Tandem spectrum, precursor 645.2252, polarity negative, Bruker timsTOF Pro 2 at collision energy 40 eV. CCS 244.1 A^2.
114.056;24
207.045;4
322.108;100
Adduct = [2M-H]-
Formula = C19H17NO4
Fragments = 322.108 C19H16NO4-, 207.045 C14H7O2-, 114.056 C5H8NO2-
Groups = carboxylic acid; amide; benzene ring; furan
Smiles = c1ccc2c(c1)ccc1oc(CC(=O)NC3CC(C(=O)O)C3)cc12
